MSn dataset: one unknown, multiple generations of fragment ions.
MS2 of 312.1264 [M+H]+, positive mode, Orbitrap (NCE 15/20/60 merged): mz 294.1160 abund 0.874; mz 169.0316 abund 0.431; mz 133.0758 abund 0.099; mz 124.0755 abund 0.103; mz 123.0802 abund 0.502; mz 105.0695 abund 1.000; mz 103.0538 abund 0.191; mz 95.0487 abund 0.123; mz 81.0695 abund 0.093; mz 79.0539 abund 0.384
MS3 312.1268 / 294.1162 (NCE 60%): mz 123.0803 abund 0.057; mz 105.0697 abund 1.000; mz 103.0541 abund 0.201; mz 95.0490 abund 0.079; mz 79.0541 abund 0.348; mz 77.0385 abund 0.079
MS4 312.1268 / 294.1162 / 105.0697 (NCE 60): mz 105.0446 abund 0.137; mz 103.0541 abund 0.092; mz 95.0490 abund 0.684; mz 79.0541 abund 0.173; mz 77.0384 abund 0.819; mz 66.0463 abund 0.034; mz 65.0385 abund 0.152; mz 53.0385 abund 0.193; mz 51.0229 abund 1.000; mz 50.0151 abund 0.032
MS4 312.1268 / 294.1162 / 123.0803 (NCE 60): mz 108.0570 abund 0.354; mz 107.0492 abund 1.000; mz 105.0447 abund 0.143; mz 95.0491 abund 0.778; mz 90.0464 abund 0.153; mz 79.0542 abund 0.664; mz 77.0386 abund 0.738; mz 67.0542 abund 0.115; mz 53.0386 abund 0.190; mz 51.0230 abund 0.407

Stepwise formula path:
C15H22NO4S+, minus H2O gives C15H20NO3S+, minus C7H11NO3S gives C8H9+
Predicted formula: C15H21NO4S
Identify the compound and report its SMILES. Cc1ccc(C)c(S(=O)(=O)N2CCCC2CCC(=O)O)c1
